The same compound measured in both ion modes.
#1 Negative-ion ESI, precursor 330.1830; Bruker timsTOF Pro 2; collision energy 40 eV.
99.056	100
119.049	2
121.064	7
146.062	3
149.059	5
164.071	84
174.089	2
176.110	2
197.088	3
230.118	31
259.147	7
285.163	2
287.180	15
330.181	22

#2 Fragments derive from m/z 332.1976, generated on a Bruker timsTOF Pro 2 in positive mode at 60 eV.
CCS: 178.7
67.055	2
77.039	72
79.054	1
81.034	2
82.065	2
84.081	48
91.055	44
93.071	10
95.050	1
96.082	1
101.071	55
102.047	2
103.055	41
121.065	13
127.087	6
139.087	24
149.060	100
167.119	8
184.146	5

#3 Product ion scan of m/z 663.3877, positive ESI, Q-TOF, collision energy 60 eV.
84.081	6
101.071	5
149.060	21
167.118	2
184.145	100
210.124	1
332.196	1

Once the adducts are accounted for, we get 331.1903 from 330.1830 as [M-H]-, 331.1903 from 332.1976 as [M+H]+, 331.1902 from 663.3877 as [2M+H]+.
{"formula": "C18H25N3O3", "fragments": "from the [M+H]+ precursor, 149.060 C9H9O2+, 101.071 C4H9N2O+, 91.055 C7H7+, 84.081 C5H10N+, 77.039 C6H5+", "smiles": "CCc1ccc(O)c(C(=O)N2CCC(N3CCCNC3=O)CC2)c1"}
